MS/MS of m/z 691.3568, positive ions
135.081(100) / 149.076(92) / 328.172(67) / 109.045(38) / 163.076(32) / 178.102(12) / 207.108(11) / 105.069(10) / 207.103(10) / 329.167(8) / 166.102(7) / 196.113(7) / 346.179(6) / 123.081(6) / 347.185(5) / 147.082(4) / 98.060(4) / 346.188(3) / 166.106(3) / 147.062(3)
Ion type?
[2M+H]+
Which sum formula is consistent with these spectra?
C20H24FNO3
What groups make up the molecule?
amide, alcohol, benzene ring, aryl fluoride
SMILES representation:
Cc1cc(C)cc(OCC(=O)NCC(CO)Cc2ccc(F)cc2)c1
Give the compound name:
2-(3,5-dimethylphenoxy)-N-{2-[(4-fluorophenyl)methyl]-3-hydroxypropyl}acetamide
Which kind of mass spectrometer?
Bruker timsTOF Pro 2
Which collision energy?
60 eV
CCS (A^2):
266.6
